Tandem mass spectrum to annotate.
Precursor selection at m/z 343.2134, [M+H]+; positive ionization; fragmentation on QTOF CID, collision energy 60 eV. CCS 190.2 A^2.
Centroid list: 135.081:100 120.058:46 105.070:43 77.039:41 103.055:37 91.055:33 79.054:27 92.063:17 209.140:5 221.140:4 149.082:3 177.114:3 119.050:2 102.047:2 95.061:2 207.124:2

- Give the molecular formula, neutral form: C19H26N4O2
- Structure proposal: C1CC(CO)CN(c2cc(NCc3ccc(C)c(OC)c3)ncn2)C1
